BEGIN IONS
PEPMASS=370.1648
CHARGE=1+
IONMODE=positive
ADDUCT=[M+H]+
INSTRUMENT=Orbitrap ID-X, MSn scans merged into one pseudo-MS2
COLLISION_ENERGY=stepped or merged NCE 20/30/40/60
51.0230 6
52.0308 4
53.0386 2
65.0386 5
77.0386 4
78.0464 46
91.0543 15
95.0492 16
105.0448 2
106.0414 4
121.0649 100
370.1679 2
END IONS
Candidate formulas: C21H23NO5 (-0.3 ppm), C14H29ClN3O4P (-2.4 ppm), C12H22F3N7OS (+4.5 ppm); 31 CHNOPSFCl formulas within 5 ppm
Formula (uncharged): C21H23NO5
Which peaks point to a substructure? 121.0649 = methoxybenzyl, 91.0543 = benzyl/tropylium, 77.0386 = phenyl
SMILES: COc1ccc(CN2CC3c4ccc(OC)cc4OCC3(C(=O)O)C2)cc1
